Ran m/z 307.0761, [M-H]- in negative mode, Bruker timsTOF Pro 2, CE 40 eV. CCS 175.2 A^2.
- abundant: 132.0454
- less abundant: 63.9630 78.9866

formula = C14H16N2O4S
smiles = Cc1ccc2oc(C(=O)NC3(C)CCS(=O)(=O)C3)cc2n1
name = 5-methyl-N-(3-methyl-1,1-dioxo-1lambda6-thiolan-3-yl)furo[3,2-b]pyridine-2-carboxamide
